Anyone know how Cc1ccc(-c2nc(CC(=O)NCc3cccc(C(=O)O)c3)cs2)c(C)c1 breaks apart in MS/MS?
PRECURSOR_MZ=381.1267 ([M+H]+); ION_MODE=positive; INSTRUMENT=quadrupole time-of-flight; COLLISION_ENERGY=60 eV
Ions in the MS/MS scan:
70.9953:41, 72.9905:3, 77.0385:22 <C6H5+>, 79.0542:13 <C6H7+>, 89.0387:6 <C7H5+>, 91.0546:6 <C7H7+>, 107.0494:15 <C7H7O+>, 115.0543:3, 117.0335:3 <C8H5O+>, 117.0576:9 <C8H7N+>, 128.0626:4, 130.0657:3 <C9H8N+>, 132.0813:100 <C9H10N+>, 135.0447:88 <C8H7O2+>, 142.0779:4, 175.0579:7, 187.0451:5 <C11H9NS+>, 201.0611:5 <C12H11NS+>, 202.0690:21 <C12H12NS+>, 230.0637:2 <C13H12NOS+>
CCS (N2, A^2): 190.6
